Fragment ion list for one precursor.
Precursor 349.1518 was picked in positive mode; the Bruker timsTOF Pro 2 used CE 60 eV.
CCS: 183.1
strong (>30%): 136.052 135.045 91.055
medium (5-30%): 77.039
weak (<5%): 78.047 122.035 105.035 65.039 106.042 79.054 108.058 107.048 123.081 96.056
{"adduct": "[M+H]+", "formula": "C16H20N4O5", "smiles": "COc1cccc(CNC(=O)Nc2ccn(CC(=O)OC)n2)c1OC"}
